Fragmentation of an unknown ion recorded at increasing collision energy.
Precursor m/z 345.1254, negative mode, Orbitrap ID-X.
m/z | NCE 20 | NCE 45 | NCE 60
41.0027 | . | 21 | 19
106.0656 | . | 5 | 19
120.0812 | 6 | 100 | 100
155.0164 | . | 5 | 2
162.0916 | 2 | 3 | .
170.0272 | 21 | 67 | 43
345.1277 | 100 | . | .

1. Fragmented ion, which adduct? [M+Cl]-
2. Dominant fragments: 120.0812 C8H10N-, 106.0656 C7H8N-, 41.0027 C2HO-
3. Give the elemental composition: C15H23ClN4O
4. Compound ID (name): 5-chloro-N-methyl-N-{1-[(oxolan-2-yl)methyl]piperidin-4-yl}pyrimidin-2-amine
5. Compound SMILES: CN(c1ncc(Cl)cn1)C1CCN(CC2CCCO2)CC1
